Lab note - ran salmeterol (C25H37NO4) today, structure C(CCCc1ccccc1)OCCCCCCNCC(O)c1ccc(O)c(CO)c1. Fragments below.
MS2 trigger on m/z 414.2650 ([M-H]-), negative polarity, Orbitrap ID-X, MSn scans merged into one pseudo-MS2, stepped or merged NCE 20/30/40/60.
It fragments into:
ProductMz, intensity, ion
93.0341, 102, C6H5O-
106.0419, 208, C7H6O-
133.0527, 282, C8H7NO-
146.0605, 55, C9H8NO-
160.0396, 60, 
161.0475, 91, 
163.0632, 150, C9H9NO2-
366.2425, 665, C24H32NO2-
378.2425, 93, C25H32NO2-
394.2375, 548, 
396.2531, 999, C25H34NO3-
414.2638, 794, C25H36NO4-
